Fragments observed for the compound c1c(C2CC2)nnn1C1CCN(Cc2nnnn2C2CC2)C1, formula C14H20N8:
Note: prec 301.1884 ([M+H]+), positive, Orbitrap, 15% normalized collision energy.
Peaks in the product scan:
strong (>30%): 163.124
medium (5-30%): 82.065 84.081 135.092 164.119 191.130 301.191
weak (<5%): 95.061
